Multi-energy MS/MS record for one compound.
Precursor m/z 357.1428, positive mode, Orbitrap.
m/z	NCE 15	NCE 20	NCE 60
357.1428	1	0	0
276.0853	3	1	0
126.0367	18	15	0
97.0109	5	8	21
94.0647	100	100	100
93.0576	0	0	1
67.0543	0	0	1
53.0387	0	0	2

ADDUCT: [M+H]+
FORMULA: C20H21FN2OS
SMILES: Cn1cccc1CN(Cc1cccs1)C(=O)CCc1ccccc1F
